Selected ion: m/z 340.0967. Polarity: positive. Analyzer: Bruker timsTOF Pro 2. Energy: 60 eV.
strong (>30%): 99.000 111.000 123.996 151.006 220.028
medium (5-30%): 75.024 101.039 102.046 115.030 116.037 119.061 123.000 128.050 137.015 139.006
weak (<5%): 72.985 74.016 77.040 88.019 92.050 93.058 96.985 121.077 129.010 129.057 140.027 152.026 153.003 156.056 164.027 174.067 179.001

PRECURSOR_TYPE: [M+H]+
What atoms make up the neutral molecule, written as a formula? C17H14ClN5O
Best-matching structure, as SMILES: Cc1nn(-c2cccc(Cl)c2)nc1C(=O)N1CCc2cnccc21
